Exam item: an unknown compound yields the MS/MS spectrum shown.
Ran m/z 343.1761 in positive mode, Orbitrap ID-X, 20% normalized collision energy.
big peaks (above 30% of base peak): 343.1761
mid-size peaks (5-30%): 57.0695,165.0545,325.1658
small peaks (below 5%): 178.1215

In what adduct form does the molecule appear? [M+H]+
What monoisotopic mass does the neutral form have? 342.1692
m/z 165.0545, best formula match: C9H9O3+
So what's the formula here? C18H22N4O3
Q: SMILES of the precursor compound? COc1cc(OC)cc(C(=O)NCc2ccnc(N3CCCC3)n2)c1
